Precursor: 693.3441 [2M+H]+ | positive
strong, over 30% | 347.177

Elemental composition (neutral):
C19H23FN2O3
How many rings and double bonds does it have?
9
Which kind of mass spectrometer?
Bruker timsTOF Pro 2
Collision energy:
20 eV
CCS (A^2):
251.2
